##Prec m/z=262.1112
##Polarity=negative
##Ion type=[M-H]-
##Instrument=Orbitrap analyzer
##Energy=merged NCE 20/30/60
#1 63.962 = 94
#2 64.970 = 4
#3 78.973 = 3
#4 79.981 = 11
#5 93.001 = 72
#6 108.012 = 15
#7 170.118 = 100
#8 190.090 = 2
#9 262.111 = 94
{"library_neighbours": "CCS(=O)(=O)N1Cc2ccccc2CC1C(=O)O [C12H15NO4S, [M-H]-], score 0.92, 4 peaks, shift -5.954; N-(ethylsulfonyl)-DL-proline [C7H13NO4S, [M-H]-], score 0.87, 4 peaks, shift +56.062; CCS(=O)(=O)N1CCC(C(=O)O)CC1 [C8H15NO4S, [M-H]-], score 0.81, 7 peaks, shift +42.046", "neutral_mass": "263.1191", "formula": "C11H21NO4S", "fragments": "170.118 C9H16NO2-; 108.012 C2H6NO2S-; 93.001 C2H5O2S-; 79.981 H2NO2S-; 64.970 HO2S-; 63.962 O2S-", "smiles": "CCS(=O)(=O)NC(CC1CCCCC1)C(=O)O"}
